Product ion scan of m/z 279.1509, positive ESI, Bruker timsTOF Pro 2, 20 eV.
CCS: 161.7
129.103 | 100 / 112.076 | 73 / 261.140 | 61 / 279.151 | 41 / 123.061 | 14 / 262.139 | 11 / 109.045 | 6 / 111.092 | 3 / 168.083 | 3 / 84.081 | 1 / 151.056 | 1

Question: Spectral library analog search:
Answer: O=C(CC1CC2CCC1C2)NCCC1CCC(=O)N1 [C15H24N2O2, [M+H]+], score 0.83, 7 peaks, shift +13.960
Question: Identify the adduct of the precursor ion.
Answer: [M+H]+
Question: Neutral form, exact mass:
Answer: 278.1431
Question: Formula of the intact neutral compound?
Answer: C15H19FN2O2
Question: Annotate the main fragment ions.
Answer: 261.140 C15H18FN2O+, 129.103 C6H13N2O+, 112.076 C6H10NO+
Question: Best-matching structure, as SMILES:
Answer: C(=O)(CCc1ccc(F)cc1)NCC1(C)CCC(=O)N1
Question: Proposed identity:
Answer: 3-(4-fluorophenyl)-N-[(2-methyl-5-oxopyrrolidin-2-yl)methyl]propanamide
